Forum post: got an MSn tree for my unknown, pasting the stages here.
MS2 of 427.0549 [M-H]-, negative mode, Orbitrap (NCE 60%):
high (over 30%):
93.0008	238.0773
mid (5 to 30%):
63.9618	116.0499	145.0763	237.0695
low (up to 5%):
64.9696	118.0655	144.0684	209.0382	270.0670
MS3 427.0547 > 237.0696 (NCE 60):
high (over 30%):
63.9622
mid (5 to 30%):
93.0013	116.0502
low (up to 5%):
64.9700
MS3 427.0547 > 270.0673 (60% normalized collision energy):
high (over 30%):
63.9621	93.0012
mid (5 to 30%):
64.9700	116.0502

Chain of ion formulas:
C18H20ClN2O4S2- -(C7H7ClO2S)-> C11H13N2O2S-
Question: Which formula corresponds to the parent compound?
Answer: C18H21ClN2O4S2
Question: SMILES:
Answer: CCS(=O)(=O)N1CCc2ccc(NS(=O)(=O)Cc3ccc(Cl)cc3)cc2C1
